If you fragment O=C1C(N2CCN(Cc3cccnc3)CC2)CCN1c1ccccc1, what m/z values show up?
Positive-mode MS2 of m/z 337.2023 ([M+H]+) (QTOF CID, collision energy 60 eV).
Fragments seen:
94.0652 [100] [C6H8N+],
106.0650 [82] [C7H8N+],
92.0494 [82] [C6H6N+],
84.0679 [67] [C4H8N2+],
160.0762 [58] [C10H10NO+],
83.0599 [54] [C4H7N2+],
93.0572 [39] [C6H7N+],
77.0382 [20] [C6H5+],
111.0919 [17] [C6H11N2+],
104.0495 [15] [C7H6N+],
132.0799 [12] [C9H10N+],
130.0654 [11] [C9H8N+],
162.0907 [7] [C10H12NO+],
79.0537 [7] [C6H7+],
70.0647 [5] [C4H8N+],
65.0385 [5] [C5H5+],
135.0911 [5] [C8H11N2+],
120.0795 [5] [C8H10N+],
72.0803 [5] [C4H10N+],
67.0543 [5] [C5H7+]
CCS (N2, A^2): 179.6
